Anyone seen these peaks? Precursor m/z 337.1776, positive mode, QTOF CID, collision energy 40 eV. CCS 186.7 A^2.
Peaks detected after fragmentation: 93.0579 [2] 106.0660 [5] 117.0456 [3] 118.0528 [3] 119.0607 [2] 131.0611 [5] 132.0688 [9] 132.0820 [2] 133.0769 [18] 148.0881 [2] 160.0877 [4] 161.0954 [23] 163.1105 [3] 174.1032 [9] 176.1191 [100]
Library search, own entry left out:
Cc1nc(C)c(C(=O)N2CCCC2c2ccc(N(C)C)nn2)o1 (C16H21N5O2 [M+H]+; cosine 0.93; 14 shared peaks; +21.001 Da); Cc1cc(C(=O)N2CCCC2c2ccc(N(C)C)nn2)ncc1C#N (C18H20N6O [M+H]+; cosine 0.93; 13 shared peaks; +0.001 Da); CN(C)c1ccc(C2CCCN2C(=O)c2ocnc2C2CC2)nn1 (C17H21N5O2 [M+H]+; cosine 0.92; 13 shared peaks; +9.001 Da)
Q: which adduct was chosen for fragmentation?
[M+H]+
Neutral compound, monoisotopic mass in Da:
336.1699
Neutral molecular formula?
C18H20N6O
Determine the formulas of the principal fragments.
176.1191 C10H14N3+; 174.1032 C10H12N3+; 133.0769 C8H9N2+; 132.0688 C8H8N2+; 131.0611 C8H7N2+
Which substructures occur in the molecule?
amide, nitrile, pyridine, pyrrolidine
Give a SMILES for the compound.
Cc1nc(C(=O)N2CCCC2c2ccc(N(C)C)nn2)ccc1C#N
Title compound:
6-{2-[6-(dimethylamino)pyridazin-3-yl]pyrrolidine-1-carbonyl}-2-methylpyridine-3-carbonitrile
